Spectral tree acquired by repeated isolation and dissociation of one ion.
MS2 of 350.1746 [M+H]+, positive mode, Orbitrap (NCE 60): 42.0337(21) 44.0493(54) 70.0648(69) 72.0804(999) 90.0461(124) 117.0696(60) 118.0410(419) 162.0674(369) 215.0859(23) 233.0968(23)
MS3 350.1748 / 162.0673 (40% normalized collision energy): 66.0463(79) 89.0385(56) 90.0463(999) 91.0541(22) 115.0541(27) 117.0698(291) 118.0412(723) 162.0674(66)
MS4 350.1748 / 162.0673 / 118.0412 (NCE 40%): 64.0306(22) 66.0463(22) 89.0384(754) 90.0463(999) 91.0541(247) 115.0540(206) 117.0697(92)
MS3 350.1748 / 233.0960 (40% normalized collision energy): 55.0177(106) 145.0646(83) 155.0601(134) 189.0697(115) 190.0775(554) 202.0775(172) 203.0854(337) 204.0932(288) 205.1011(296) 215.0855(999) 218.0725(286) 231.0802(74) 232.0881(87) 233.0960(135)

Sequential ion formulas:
C22H24NO3+, minus C12H14NO gives C10H10O2+, minus C2H4O gives C8H6O+
C22H24NO3+, minus C5H11NO2 gives C17H13O+
{"formula": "C22H23NO3", "name": "2-(dimethylamino)ethyl 4-[(1-naphthyloxy)methyl]benzoate", "smiles": "CN(C)CCOC(=O)c1ccc(COc2cccc3ccccc23)cc1"}
